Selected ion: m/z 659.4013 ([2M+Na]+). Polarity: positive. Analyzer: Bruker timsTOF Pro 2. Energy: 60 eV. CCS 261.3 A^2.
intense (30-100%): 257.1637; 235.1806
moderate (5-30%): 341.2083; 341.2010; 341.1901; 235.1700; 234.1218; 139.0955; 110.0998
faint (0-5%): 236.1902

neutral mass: 318.2056
precursor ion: C34H52N8NaO4+
formula: C17H26N4O2
smiles: Cc1nc(C2(NCc3ncc(C(C)(C)C)o3)CCCCC2)no1
name: N-[(5-tert-butyl-1,3-oxazol-2-yl)methyl]-1-(5-methyl-1,2,4-oxadiazol-3-yl)cyclohexan-1-amine
